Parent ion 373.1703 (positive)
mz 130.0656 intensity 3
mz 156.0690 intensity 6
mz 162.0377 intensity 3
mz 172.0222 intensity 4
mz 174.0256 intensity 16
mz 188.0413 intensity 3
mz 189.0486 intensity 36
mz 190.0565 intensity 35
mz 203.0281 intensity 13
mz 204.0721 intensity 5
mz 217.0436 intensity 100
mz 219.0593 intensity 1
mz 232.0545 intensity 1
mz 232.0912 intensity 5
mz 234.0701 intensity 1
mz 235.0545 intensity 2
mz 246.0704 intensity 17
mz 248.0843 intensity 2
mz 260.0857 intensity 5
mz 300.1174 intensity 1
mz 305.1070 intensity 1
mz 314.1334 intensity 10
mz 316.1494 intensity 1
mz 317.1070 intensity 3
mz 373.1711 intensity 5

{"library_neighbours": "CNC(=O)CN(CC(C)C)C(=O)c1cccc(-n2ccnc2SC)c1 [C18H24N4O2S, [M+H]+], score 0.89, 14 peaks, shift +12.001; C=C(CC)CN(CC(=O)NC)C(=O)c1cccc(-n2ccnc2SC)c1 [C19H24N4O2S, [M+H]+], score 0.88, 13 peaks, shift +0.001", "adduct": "[M+H]+", "candidate_formulas": "C13H30Cl2N6S (+0.1 ppm), C19H24N4O2S (+2.8 ppm), C13H26F2N4O4S (-3.4 ppm), C11H29ClN8S2 (-4.0 ppm), C21H22F2N2O2 (-5.1 ppm); 81 CHNOPSFCl formulas within 10 ppm", "formula": "C19H24N4O2S", "fragments": "217.0436 C11H9N2OS+; 190.0565 C10H10N2S+; 189.0486 C10H9N2S+", "smiles": "c1(-n2ccnc2SC)cccc(C(=O)N(CCC(=C)C)CC(=O)NC)c1", "name": "N-methyl-2-[N-(3-methylbut-3-en-1-yl)-1-{3-[2-(methylsulfanyl)-1H-imidazol-1-yl]phenyl}formamido]acetamide", "instrument": "Bruker timsTOF Pro 2", "collision_energy": "40 eV", "ccs": "193.8"}
